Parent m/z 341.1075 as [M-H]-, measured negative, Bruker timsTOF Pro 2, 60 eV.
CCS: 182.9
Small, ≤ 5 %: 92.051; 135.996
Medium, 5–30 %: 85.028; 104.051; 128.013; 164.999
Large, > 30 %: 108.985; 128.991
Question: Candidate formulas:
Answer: C16H20ClFN2O3 (+0.4 ppm), C9H22N6O4S2 (+1.1 ppm), C14H25ClFO4P (-4.5 ppm); 73 CHNOPSFCl formulas within 10 ppm
Question: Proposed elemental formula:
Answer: C16H20ClFN2O3
Question: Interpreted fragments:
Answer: 128.991 C6H3ClF-, 108.985 C6H2Cl-, 104.051 C7H6N-, 92.051 C6H6N-, 85.028 C4H5O2-
Question: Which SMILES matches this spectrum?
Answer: C12(CCOC1)CN(C(=O)NCc1ccc(Cl)cc1F)CC(C)O2
